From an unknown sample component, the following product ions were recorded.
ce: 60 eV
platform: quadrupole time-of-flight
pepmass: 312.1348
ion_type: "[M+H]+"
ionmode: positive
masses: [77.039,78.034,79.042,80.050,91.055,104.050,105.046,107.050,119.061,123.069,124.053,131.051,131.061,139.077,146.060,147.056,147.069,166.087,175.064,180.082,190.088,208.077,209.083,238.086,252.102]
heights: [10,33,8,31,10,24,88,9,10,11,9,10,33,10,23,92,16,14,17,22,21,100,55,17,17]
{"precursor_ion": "C17H18N3O3+", "fragments": "208.077 C14H10NO+, 147.056 C8H7N2O+, 105.046 C6H5N2+", "formula": "C17H17N3O3", "rdbe": "11", "smiles": "COc1cc(C)c2c(c1)OC1(c3cccnc3)CC2NC(=O)N1"}
